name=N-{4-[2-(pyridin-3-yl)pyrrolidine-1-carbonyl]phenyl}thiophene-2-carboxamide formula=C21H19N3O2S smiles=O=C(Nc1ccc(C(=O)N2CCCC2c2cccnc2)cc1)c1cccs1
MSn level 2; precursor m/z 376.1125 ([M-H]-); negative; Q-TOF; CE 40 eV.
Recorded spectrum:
82.9954:100% C4H3S-
376.1124:10% C21H18N3O2S-
187.0519:9% C10H7N2O2-
161.0333:7%
118.0299:4% C7H4NO-
Ion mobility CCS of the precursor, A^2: 204.7
